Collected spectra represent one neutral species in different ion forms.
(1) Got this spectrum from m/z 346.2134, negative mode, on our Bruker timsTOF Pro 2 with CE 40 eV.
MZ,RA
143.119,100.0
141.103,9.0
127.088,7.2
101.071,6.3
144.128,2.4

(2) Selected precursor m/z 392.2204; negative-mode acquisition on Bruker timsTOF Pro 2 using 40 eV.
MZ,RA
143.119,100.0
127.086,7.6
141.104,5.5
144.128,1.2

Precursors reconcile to 347.2207 from 346.2134 as [M-H]-, 347.2222 from 392.2204 as [M+HCOO]-.
FORMULA: C19H29N3O3
FRAGMENTS: from the [M-H]- precursor, 143.119 C7H15N2O-, 141.103 C7H13N2O-, 127.088 C6H11N2O-, 101.071 C4H9N2O-
SMILES: COc1cccc(C2CC(NC(=O)N(CCNC(C)=O)C(C)C)C2)c1
NAME: N-{2-[(propan-2-yl)({[(1r,3r)-3-(3-methoxyphenyl)cyclobutyl]carbamoyl})amino]ethyl}acetamide
